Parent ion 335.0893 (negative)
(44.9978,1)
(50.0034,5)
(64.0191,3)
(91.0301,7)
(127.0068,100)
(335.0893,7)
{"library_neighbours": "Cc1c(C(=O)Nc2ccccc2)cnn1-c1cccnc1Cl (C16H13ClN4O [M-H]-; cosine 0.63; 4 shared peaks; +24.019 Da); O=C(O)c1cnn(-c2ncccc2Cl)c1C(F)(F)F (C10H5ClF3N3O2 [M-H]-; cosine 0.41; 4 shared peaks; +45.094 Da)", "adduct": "[M-H]-", "candidate_formulas": "C13H16ClF3N4O (+0.3 ppm), C13H18F2N2O4S (+3.1 ppm), C10H23Cl2FN4OS (+3.6 ppm), C13H18F6OS (-5.0 ppm); 49 CHNOPSFCl formulas within 5 ppm", "formula": "C13H16ClF3N4O", "fragments": "127.0068 C5H4ClN2-, 91.0301 C5H3N2-, 64.0191 C4H2N-, 50.0034 C3N-", "rdbe": "6", "smiles": "O=C(NCC1CCN(CC(F)(F)F)C1)Nc1cncc(Cl)c1", "instrument": "Orbitrap ID-X, MSn scans merged into one pseudo-MS2", "collision_energy": "NCE 20/30/40/60 merged"}
